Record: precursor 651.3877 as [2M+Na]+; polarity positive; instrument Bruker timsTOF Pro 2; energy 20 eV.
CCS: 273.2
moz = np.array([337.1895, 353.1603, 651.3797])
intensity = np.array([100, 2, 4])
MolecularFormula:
C19H26N2O2
